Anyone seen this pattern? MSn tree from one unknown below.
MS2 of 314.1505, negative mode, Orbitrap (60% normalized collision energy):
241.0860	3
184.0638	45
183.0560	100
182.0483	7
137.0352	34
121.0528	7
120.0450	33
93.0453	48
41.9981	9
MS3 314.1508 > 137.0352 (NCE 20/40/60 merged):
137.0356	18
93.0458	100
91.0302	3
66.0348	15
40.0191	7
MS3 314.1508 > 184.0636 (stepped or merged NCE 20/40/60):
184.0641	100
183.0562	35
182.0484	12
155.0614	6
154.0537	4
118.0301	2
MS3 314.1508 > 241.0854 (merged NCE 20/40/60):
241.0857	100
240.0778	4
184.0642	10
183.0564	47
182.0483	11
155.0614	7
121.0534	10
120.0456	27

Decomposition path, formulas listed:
C17H20N3O3- -(C6H12NO2)-> C11H8N2O-
C17H20N3O3- -(C4H9O)-> C13H11N3O2-
1. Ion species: [M-H]-
2. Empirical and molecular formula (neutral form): C17H21N3O3
3. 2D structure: CCOc1ccc(Nc2ncccc2C(=O)NCC(C)O)cc1
